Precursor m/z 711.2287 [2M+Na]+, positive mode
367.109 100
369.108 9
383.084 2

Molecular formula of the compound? C18H20N2O3S
Ion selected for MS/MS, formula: C36H40N4NaO6S2+
Instrument: Bruker timsTOF Pro 2
Which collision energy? 20/40/60 eV combined
Collision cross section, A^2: 248.6
